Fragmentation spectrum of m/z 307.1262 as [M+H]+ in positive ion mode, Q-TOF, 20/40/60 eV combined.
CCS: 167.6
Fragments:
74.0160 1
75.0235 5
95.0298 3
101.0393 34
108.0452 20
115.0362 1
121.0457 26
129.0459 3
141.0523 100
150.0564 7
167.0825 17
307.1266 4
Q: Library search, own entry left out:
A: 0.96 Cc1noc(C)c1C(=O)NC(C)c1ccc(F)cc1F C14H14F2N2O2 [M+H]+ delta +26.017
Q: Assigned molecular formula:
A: C16H16F2N2O2
Q: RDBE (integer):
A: 9
Q: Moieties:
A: amide, benzene ring, aryl fluoride
Q: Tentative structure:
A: Cc1onc(C2CC2)c1C(=O)NC(C)c1ccc(F)cc1F
